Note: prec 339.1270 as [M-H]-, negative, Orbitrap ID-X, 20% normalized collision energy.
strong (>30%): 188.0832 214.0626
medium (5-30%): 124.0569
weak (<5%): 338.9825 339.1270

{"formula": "C18H17FN4O2", "groups": "urea; benzene ring; pyridine; pyrimidine; aryl fluoride", "smiles": "Cc1ccn2c(=O)c(NC(=O)Nc3ccc(C)c(F)c3)c(C)nc2c1"}
